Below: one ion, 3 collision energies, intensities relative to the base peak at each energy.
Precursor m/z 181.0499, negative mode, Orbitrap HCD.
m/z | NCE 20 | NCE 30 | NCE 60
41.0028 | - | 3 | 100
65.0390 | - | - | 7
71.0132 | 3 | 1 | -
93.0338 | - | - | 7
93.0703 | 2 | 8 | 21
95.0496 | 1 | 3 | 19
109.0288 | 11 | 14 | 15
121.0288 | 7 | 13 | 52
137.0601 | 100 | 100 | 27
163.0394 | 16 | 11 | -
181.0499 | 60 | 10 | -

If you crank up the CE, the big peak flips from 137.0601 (C8H9O2-) to 41.0028 (C2HO-).
What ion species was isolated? [M-H]-. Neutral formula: C9H10O4. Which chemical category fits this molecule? Phenylpropanoids and polyketides > Phenylpropanoic acids. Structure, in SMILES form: O=C(O)CCc1ccc(O)cc1O.
